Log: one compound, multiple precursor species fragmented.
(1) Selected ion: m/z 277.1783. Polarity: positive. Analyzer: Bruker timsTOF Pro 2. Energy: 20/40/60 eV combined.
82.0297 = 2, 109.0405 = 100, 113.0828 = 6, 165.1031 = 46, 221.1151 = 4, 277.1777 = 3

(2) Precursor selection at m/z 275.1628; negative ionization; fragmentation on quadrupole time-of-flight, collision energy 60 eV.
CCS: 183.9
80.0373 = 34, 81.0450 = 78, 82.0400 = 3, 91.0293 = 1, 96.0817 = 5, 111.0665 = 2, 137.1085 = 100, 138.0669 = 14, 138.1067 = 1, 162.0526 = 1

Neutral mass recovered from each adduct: 276.1710 from 277.1783 as [M+H]+; 276.1701 from 275.1628 as [M-H]-.
{"formula": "C13H20N6O", "fragments": "from the [M+H]+ precursor, 221.1151 C9H13N6O+, 165.1031 C9H13N2O+, 113.0828 C4H9N4+, 109.0405 C5H5N2O+", "smiles": "Cc1nn(C(C)(C)C)cc1C(=O)N(C)Cc1nnc[nH]1"}
